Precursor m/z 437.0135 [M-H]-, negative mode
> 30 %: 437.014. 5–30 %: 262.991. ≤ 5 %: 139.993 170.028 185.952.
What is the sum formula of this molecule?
C19H16Cl2N2O4S
Precursor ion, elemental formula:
C19H15Cl2N2O4S-
Structural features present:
amide, sulfonamide, benzene ring, furan, aryl chloride
Compound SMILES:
CN(Cc1ccco1)S(=O)(=O)c1ccc(C(=O)Nc2cc(Cl)ccc2Cl)cc1
Instrument:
Orbitrap ID-X
Collision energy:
stepped or merged NCE 20/45/60
